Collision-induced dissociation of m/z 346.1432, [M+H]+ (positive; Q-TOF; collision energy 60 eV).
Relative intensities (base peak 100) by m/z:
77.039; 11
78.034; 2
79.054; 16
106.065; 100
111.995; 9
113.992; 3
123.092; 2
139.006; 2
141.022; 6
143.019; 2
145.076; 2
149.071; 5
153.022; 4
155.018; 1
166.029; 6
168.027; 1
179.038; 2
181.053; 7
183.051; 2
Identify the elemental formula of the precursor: C17H21ClN5O+
Can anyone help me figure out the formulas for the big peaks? 111.995 C5H3ClN+; 106.065 C7H8N+; 77.039 C6H5+
Calculated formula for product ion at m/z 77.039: C6H5+
Which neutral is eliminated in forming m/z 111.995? C12H18N4O
Anyone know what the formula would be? C17H20ClN5O
Unsaturation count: 10
Structure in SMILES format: c1ccnc(CNC(=O)NC2CCN(c3ncccc3Cl)C2)c1C
